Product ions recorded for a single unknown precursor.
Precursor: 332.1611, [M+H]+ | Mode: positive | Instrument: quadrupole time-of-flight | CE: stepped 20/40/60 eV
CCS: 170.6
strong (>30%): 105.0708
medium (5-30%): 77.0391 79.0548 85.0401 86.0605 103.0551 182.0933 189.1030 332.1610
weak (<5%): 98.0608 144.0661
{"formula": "C17H21N3O4", "smiles": "N1(C(=O)COCCc2ccccc2)CCOCC1c1nnc(C)o1"}
